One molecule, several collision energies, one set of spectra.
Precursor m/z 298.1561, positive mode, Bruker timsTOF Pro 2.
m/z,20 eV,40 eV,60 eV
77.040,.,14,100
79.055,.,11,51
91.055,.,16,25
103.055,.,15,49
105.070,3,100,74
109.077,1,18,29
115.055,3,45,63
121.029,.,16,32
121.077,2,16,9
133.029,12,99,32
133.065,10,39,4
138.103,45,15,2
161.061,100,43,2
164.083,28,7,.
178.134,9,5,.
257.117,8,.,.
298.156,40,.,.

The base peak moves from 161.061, C10H9O2+, at the lowest energy to 77.040, C6H5+, at the highest.
{"adduct": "[M+H]+", "fragments": "164.083 C8H10N3O+; 161.061 C10H9O2+; 138.103 C7H12N3+; 133.065 C9H9O+; 133.029 C8H5O2+; 121.077 C7H9N2+; 121.029 C7H5O2+; 115.055 C9H7+", "formula": "C17H19N3O2", "smiles": "C(=O)(c1ccccc1OCC=C)N1CCC(c2ncc[nH]2)C1"}
